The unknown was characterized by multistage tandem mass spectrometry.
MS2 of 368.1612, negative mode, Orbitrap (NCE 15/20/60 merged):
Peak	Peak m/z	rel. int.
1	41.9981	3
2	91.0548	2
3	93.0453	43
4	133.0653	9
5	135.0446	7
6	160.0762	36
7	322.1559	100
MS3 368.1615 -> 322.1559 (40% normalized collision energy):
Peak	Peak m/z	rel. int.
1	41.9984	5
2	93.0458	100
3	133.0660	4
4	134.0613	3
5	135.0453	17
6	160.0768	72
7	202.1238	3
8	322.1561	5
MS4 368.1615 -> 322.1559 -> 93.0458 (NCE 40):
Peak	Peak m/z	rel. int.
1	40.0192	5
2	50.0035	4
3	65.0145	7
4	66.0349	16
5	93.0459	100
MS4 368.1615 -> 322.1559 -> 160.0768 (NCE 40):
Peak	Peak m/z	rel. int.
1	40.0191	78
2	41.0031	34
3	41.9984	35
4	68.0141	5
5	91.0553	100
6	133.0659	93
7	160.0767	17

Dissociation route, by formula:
C20H22N3O4- -(CH2O2)-> C19H20N3O2- -(C14H15NO2)-> C5H5N2-
C20H22N3O4- -(CH2O2)-> C19H20N3O2- -(C9H10N2O)-> C10H10NO-
- What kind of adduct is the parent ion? [M+HCOO]-
- Molecular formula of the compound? C19H21N3O2
- SMILES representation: C1(C(=O)Nc2ccncc2)CCCN(C(=O)c2ccc(C)cc2)C1
- Best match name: 1-(4-methylbenzoyl)-N-(pyridin-4-yl)piperidine-3-carboxamide
